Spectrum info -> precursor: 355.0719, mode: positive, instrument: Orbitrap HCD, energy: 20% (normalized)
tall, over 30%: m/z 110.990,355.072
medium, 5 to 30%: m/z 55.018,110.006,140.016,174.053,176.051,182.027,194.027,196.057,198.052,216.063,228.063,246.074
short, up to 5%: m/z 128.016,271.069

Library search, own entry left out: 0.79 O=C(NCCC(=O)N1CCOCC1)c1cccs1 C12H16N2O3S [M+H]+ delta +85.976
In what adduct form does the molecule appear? [M+H]+
Exact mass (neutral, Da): 354.0650
Formula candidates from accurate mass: C16H13F3N2O2S (-1.0 ppm), C9H17ClF2N2O8 (+1.3 ppm), C13H14N4O6S (+3.4 ppm), C20H15ClO4 (-3.6 ppm); 72 CHNOPSFCl formulas within 5 ppm
Neutral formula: C16H13F3N2O2S
Assign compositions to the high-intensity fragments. 228.063 C11H9F3NO+, 198.052 C10H7F3N+, 194.027 C9H8NO2S+, 182.027 C8H8NO2S+, 176.051 C10H7FNO+, 174.053 C8H7F3N+, 140.016 C6H6NOS+, 110.990 C5H3OS+
Top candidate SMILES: O=C(Nc1ccccc1C(F)(F)F)C1CN(C(=O)c2cccs2)C1
